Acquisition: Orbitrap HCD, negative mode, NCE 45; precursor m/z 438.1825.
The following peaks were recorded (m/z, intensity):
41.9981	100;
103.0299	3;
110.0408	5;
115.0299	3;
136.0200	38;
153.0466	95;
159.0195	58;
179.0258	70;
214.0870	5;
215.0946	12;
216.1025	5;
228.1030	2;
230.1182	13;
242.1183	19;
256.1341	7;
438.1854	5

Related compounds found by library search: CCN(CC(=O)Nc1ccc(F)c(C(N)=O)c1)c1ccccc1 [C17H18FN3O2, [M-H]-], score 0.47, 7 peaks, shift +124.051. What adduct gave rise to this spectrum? [M-H]-. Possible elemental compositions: C11H31ClFN9O4S (+1.3 ppm), C24H26FN3O4 (-2.2 ppm), C14H27ClF5N7O (+2.7 ppm); 76 CHNOPSFCl formulas within 5 ppm. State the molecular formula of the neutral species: C24H26FN3O4. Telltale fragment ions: 41.9981 = cyanate. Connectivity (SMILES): CC1c2cc3c(cc2C2(CCCC2)CN1C(=O)Nc1ccc(F)c(C(N)=O)c1)OCCO3.
